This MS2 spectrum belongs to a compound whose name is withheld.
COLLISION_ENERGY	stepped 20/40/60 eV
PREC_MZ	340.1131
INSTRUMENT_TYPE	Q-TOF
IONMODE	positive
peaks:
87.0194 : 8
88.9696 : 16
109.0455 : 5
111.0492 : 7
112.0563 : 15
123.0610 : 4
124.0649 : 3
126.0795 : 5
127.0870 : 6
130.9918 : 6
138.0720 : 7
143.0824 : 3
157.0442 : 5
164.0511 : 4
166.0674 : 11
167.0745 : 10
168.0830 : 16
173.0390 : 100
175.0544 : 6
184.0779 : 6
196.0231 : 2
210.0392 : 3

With [M+H]+ as the ion type, we get M = 340.1131 - 1.0073 = 339.1058.
Elemental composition C15H18FN3O3S (+1.6 ppm, RDBE 8), picked from 75 formulas within 10 ppm.
Top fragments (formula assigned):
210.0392 C10H9FNOS+, loss of C5H10N2O2
168.0830 C9H11FNO+, loss of C6H8N2O2S
166.0674 C9H9FNO+, loss of C6H10N2O2S
164.0511 C9H7FNO+, loss of C6H12N2O2S
138.0720 C8H9FN+, loss of C7H10N2O3S
127.0870 C6H11N2O+, loss of C9H8FNO2S
126.0795 C6H10N2O+, loss of C9H9FNO2S
112.0563 C6H7FN+, loss of C9H12N2O3S
109.0455 C7H6F+, loss of C8H13N3O3S; fluorobenzyl
Cleaved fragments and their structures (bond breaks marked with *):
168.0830 *C(C)C(=O)Nc1cccc(F)c1
166.0674 *C(C)C(=O)Nc1cccc(F)c1
164.0511 *C(C)C(=O)Nc1cccc(F)c1
127.0870 *Cc1nc(C(C)C)no1
Taken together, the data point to CC(C)c1noc(CS(=O)C(C)C(=O)Nc2cccc(F)c2)n1 (C15H18FN3O3S).
